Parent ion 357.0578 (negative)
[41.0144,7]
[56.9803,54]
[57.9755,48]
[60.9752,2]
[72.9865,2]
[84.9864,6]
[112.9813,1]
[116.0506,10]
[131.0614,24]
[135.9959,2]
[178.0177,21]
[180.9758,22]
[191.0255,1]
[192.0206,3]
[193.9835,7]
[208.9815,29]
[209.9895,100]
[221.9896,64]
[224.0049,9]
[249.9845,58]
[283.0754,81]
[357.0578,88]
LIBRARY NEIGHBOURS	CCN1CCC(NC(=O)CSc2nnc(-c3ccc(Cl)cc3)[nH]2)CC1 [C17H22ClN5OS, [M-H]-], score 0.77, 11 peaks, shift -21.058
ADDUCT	[M-H]-
CANDIDATE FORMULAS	C17H14F4O2S (0.0 ppm), C7H19Cl2F2N6O2P (-0.4 ppm), C13H14N2O10 (+0.6 ppm), C17H15ClN4OS (-1.2 ppm), C14H18N2O5S2 (-1.8 ppm); 71 CHNOPSFCl formulas within 5 ppm
FORMULA	C17H15ClN4OS
SMILES	Cc1ccccc1NC(=O)CSc1n[nH]c(-c2ccc(Cl)cc2)n1
INSTRUMENT	Orbitrap ID-X, MSn scans merged into one pseudo-MS2
COLLISION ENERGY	merged NCE 20/40/45/60
